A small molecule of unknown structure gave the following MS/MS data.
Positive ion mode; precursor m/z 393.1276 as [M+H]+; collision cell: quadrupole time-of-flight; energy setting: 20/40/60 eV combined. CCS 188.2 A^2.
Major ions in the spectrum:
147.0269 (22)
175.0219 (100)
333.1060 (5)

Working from [M+H]+: M = 393.1276 - 1.0073 = 392.1203 Da.
Elemental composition C22H20N2O3S (+2.2 ppm, RDBE 14), picked from 161 formulas within 10 ppm.
With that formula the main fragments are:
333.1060 C20H17N2OS+, loss of C2H4O2
175.0219 C10H7OS+, loss of C12H14N2O2
147.0269 C9H7S+, loss of C13H14N2O3
Candidate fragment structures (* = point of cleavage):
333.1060 *C(Cc1c[nH]c2ccccc12)NC(=O)c1sc2ccccc2c1C
175.0219 *C(=O)c1sc2ccccc2c1C
147.0269 *c1sc2ccccc2c1C
Conclusion: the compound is c12ccccc1c(CC(NC(=O)c1sc3ccccc3c1C)C(=O)OC)c[nH]2, formula C22H20N2O3S.
